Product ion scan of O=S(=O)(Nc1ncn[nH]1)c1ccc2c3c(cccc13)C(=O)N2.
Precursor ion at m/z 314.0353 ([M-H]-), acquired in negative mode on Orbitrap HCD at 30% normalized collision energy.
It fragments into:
| m/z | rel. int. |
|---|---|
| 69.009 | 2 |
| 83.036 | 5 |
| 167.037 | 3 |
| 168.045 | 11 |
| 183.032 | 100 |
| 193.040 | 6 |
| 195.055 | 6 |
| 222.066 | 8 |
| 230.999 | 6 |
| 232.006 | 37 |
| 238.061 | 3 |
| 250.072 | 3 |
| 314.035 | 27 |
